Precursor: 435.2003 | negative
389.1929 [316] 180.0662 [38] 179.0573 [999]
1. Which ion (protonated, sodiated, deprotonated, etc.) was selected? [M+HCOO]-
2. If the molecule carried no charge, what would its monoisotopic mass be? 390.2016
3. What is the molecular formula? C18H26N6O4
4. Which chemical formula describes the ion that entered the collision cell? C19H27N6O6-
5. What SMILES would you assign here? CC(NC(=O)CCCn1cnc2c1c(=O)n(C)c(=O)n2C)C(=O)N1CCCC1
6. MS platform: Bruker timsTOF Pro 2
7. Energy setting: 20 eV
8. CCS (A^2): 204.5
